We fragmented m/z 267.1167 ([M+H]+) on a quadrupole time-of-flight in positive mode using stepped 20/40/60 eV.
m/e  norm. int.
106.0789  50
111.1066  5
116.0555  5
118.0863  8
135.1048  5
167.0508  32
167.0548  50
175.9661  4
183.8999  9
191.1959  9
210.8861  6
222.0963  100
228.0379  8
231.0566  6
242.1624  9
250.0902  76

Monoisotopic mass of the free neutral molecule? 266.1089. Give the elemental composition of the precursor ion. C13H19N2O2S+. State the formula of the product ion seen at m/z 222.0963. C12H16NOS+. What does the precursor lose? H3N (ammonia) to 250.0902, CH3NO (formamide (or NH3 + CO)) to 222.0963. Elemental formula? C13H18N2O2S. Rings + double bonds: 6. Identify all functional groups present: amide, thiophene. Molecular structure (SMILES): NC(=O)C1(NC(=O)c2ccc(C(C)(C)C)s2)CC1. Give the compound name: 5-tert-butyl-N-(1-carbamoylcyclopropyl)thiophene-2-carboxamide.
